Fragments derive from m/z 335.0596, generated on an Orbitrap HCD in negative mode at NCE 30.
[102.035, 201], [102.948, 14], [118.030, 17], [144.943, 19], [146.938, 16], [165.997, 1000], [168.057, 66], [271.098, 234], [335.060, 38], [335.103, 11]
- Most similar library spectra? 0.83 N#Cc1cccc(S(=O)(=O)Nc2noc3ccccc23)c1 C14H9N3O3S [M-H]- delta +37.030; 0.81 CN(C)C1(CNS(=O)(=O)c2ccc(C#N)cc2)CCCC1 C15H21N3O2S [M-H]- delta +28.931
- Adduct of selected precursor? [M-H]-
- Possible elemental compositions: C11H17ClN4O4S (+2.9 ppm), C17H12N4O2S (-3.6 ppm), C15H11F3N4S (+3.6 ppm), C11H16F4O5S (+4.2 ppm), C10H17F4N2O2PS (-4.7 ppm); 55 CHNOPSFCl formulas within 5 ppm
- Deduce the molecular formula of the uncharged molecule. C17H12N4O2S
- Parent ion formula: C17H11N4O2S-
- The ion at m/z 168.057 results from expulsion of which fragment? C7H5NO2S
- Class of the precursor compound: Benzene and substituted derivatives / Sulfanilides
- Molecular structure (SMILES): Cc1ccc(NS(=O)(=O)c2cccc(C#N)c2)c2[nH]cc(C#N)c12
